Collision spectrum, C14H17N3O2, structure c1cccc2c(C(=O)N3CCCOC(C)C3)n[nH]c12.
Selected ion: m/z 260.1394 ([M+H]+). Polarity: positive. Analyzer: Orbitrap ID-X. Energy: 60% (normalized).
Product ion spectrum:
#mass/charge	Abundance (%)	annotation
70.065	5	C4H8N+
72.081	11	C4H10N+
89.038	13
90.034	26
117.045	22	C7H5N2+
135.055	6
145.040	100	C8H5N2O+
163.050	61
